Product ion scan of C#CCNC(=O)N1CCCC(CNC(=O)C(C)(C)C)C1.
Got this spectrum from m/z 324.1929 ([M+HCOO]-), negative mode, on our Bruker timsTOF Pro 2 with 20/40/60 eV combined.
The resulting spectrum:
278.1871:100[C15H24N3O2-] 197.1658:71[C11H21N2O-] 195.1511:9[C11H19N2O-] 100.0776:4[C5H10NO-] 165.1044:3[C9H13N2O-]
CCS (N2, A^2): 180.6
